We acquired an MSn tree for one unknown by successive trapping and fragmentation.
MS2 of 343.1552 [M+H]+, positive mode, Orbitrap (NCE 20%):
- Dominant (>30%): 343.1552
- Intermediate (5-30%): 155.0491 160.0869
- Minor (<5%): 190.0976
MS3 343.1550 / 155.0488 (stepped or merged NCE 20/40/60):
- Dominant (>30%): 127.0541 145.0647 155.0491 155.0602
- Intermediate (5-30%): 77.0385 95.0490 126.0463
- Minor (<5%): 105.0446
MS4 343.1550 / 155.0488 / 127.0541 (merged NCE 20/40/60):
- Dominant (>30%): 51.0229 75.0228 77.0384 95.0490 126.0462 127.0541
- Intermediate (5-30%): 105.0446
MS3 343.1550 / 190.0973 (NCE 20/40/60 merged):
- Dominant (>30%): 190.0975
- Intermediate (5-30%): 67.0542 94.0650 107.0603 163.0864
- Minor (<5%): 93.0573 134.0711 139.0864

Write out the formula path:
C21H19N4O+, minus C10H12N4 gives C11H7O+, minus CO gives C10H7+
Q: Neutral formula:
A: C21H18N4O
Q: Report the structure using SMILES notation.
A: Cc1cc2ncc3c(n2n1)CCN(C(=O)c1cccc2ccccc12)C3
